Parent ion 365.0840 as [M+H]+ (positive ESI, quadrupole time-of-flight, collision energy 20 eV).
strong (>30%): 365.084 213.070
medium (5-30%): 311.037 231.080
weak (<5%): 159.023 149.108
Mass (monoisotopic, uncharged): 364.0761. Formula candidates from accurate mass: C16H23Cl2O3P (+1.5 ppm), C16H17ClN4O2S (+1.8 ppm), C12H15F3N6S2 (+4.3 ppm), C13H14F6O5 (+6.0 ppm), C15H16ClF3N2O3 (-9.4 ppm); 146 CHNOPSFCl formulas within 10 ppm. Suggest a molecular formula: C16H17ClN4O2S. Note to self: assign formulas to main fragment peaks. 311.037 C12H12ClN4O2S+, 213.070 C9H13N2O2S+. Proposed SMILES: CCc1nc(S(=O)(=O)Nc2ccc(Cl)cc2C#N)cn1CC1CC1.
